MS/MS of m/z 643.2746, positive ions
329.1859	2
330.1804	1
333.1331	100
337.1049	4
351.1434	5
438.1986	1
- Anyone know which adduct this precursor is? [2M+Na]+
- Which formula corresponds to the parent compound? C17H18N4O2
- Which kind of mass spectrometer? Bruker timsTOF Pro 2
- Energy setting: 20 eV
- Collision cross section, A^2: 264.3
